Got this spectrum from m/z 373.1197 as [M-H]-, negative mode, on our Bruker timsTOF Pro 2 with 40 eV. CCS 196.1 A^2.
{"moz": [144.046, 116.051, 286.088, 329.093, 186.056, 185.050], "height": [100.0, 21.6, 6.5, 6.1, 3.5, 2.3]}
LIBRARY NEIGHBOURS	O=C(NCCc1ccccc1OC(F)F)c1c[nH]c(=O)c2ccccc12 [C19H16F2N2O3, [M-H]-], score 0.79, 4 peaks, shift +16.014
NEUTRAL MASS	374.1267
FORMULA	C22H18N2O4
FRAGMENTS	329.093 C20H13N2O3-; 186.056 C11H8NO2-; 144.046 C9H6NO-; 116.051 C8H6N-
GROUPS	amide; methoxy; benzene ring; pyridine; furan
SMILES	COc1ccc(C(NC(=O)c2cc(O)nc3ccccc23)c2ccco2)cc1
